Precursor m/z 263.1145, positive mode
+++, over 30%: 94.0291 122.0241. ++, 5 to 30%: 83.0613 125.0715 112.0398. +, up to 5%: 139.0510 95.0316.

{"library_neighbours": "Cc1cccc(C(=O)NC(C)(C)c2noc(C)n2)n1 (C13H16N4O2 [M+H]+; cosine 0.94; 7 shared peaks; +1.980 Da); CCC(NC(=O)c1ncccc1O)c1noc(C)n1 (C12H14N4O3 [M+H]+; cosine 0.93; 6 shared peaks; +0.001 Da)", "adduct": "[M+H]+", "neutral_mass": "262.1066", "formula": "C12H14N4O3", "precursor_ion": "C12H15N4O3+", "fragments": "139.0510 C6H7N2O2+; 125.0715 C6H9N2O+; 122.0241 C6H4NO2+; 94.0291 C5H4NO+; 83.0613 C4H7N2+", "smiles": "Cc1nc(C(C)(C)NC(=O)c2ncccc2O)no1", "name": "3-hydroxy-N-[2-(5-methyl-1,2,4-oxadiazol-3-yl)propan-2-yl]pyridine-2-carboxamide", "instrument": "Bruker timsTOF Pro 2", "collision_energy": "40 eV", "ccs": "158.6"}
